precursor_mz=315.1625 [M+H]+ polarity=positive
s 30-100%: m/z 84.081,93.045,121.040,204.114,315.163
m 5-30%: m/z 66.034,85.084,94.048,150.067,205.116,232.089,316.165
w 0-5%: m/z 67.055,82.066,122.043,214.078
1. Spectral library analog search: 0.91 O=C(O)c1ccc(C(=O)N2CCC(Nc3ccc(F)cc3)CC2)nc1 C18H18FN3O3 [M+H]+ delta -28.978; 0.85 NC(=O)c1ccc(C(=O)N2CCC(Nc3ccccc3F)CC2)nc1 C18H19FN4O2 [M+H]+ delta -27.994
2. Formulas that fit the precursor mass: C16H26O4S (+0.1 ppm), C15H24FN2O2P (-2.3 ppm), C11H27ClN4O2S (+2.9 ppm), C17H19FN4O (+3.0 ppm); 35 CHNOPSFCl formulas within 10 ppm
3. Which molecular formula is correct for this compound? C17H19FN4O
4. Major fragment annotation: 204.114 C11H14N3O+, 150.067 C7H8N3O+, 121.040 C6H5N2O+, 93.045 C5H5N2+, 84.081 C5H10N+
5. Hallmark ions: 84.081 = tetrahydropyridinium (piperidine type)
6. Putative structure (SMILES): Cc1cnc(C(=O)N2CCC(Nc3ccc(F)cc3)CC2)cn1
7. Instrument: Bruker timsTOF Pro 2
8. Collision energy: 20/40/60 eV combined
9. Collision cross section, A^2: 175.5
